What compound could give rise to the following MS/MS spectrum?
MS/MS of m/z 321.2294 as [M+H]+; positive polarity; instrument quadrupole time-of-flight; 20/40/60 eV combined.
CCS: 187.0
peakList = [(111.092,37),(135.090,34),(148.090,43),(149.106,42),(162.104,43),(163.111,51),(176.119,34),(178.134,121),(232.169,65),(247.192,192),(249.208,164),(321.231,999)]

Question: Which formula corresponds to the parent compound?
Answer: C17H28N4O2
Question: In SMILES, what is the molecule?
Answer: c1(N2CCN(CC)CC2)cc(C(C)(C)C)nc(C(=O)OCC)n1
